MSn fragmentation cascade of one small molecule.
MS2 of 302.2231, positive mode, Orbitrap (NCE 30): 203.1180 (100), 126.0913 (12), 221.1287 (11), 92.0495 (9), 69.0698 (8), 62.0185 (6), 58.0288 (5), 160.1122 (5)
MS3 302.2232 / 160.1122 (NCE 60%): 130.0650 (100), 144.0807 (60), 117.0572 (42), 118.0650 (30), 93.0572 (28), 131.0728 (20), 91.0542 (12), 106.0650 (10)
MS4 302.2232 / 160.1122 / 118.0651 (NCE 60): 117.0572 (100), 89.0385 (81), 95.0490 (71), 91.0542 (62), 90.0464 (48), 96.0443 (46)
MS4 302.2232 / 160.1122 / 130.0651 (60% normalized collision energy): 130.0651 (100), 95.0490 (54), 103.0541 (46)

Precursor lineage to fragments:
C18H28N3O+, minus C7H14N2O gives C11H14N+, minus C3H6 gives C8H8N+
C18H28N3O+, minus C7H14N2O gives C11H14N+, minus C2H6 gives C9H8N+
1. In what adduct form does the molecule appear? [M+H]+
2. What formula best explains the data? C18H27N3O
3. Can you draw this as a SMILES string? CN(C(=O)N1CCC(Cc2cccnc2)CC1)C1CCCC1
